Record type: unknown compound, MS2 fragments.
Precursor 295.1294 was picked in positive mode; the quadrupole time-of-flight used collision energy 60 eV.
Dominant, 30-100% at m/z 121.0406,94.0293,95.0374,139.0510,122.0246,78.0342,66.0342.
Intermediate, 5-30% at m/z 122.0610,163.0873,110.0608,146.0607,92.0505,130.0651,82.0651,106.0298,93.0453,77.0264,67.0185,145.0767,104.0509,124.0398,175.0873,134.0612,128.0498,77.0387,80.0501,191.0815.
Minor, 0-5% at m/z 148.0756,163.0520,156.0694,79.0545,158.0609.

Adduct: [M+H]+
Formula: C14H18N2O5
Groups: carboxylic acid; amide; pyridine
Smiles: CCOc1cc(C(=O)NC2(C(=O)O)CCOCC2)ccn1
